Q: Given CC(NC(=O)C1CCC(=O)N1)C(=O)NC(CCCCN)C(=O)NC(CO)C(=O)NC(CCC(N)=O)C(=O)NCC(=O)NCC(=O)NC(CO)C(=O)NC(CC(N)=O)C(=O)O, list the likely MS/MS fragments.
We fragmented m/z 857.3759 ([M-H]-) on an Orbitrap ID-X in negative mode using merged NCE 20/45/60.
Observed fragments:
# m/z;height;ion
95.0245;34;C4H3N2O-
113.0351;39;C4H5N2O2-
127.0507;100;C5H7N2O2-
130.0616;51;C4H8N3O2-
169.0724;49;
180.0771;65;C8H10N3O2-
180.1135;49;C9H14N3O-
184.0719;43;C7H10N3O3-
187.0829;62;C6H11N4O3-
198.0875;83;C8H12N3O3-
326.1826;55;
383.2047;34;C16H27N6O5-
